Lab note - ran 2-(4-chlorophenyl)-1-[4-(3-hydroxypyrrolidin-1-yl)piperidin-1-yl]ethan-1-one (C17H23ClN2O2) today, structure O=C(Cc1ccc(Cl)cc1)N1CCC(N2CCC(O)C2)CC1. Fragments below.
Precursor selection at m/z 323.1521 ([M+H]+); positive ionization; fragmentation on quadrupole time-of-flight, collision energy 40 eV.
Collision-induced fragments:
[70.066,5] "C4H8N+"
[82.066,3] "C5H8N+"
[84.081,100] "C5H10N+"
[88.076,8] "C4H10NO+"
[100.076,11] "C5H10NO+"
[110.097,8] "C7H12N+"
[125.016,60] "C7H6Cl+"
[126.092,4] "C7H12NO+"
[140.107,4] "C8H14NO+"
[166.042,3] "C9H9ClN+"
[236.083,12] "C13H15ClNO+"
[323.154,2] "C17H24ClN2O2+"
Ion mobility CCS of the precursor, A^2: 170.6
